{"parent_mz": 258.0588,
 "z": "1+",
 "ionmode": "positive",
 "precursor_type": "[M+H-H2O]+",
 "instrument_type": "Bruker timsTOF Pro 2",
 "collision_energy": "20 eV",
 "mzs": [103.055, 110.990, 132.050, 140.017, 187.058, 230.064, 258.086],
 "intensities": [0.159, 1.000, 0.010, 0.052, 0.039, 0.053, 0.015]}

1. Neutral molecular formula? C14H13NO3S
2. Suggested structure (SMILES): O=C(NCC(C(=O)O)c1ccccc1)c1cccs1
3. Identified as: 2-phenyl-3-[(thiophen-2-yl)formamido]propanoic acid
